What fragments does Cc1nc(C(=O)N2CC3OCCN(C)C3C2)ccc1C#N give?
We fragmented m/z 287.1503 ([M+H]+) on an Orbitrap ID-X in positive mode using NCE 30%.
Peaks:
(58.0651,58);
(72.0807,3);
(76.0756,41);
(82.0651,6);
(86.0600,15);
(98.0838,10);
(114.0914,16);
(126.0913,32);
(135.0553,62);
(142.1101,3);
(163.0502,100);
(174.0664,10);
(200.0819,3);
(212.0820,73);
(225.1137,8);
(287.1506,17)
